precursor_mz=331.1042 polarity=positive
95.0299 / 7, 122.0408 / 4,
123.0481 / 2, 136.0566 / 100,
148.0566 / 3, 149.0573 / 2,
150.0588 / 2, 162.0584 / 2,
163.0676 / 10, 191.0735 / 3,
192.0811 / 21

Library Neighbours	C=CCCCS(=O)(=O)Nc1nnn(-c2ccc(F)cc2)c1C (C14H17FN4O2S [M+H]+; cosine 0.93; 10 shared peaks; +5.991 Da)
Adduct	[M+H]+
Candidate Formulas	C14H22Cl2F2O2 (+1.3 ppm), C13H16F2N4O2S (+2.2 ppm), C20H17ClF2 (-5.3 ppm); 73 CHNOPSFCl formulas within 10 ppm
Formula	C13H16F2N4O2S
Smiles	n1(-c2ccc(F)cc2)nnc(NS(=O)(=O)CCCCF)c1C
Instrument	Bruker timsTOF Pro 2
Collision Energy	40 eV
Ccs	171.2
